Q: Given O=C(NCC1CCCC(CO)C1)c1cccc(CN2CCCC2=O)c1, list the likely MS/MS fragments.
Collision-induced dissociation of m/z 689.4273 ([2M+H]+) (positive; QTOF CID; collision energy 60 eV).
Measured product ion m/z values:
202.0869;999 <C12H12NO2+>,345.2183;116 <C20H29N2O3+>,327.2070;77 <C20H27N2O2+>,119.0503;73 <C8H7O+>,220.0980;22
Collision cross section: 248.5
